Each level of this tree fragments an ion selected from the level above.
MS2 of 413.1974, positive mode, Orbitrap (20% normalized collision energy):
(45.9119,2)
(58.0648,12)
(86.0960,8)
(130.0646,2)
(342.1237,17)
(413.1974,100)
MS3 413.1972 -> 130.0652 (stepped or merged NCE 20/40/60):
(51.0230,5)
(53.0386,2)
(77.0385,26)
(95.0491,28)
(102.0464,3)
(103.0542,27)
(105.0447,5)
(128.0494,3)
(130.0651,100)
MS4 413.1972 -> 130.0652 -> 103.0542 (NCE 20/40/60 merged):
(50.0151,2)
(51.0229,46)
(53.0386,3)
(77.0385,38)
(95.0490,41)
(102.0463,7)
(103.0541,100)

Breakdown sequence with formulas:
C25H25N4O2+ -(C16H17N3O2)-> C9H8N+ -(CHN)-> C8H7+
Ion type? [M+H]+
Which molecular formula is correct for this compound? C25H24N4O2
Which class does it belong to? Organoheterocyclic compounds > Indoles and derivatives > N-alkylindoles
Identified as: bisindolylmaleimide i
Any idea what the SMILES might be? CN(C)CCCn1cc(C2=C(c3c[nH]c4ccccc34)C(=O)NC2=O)c2ccccc21
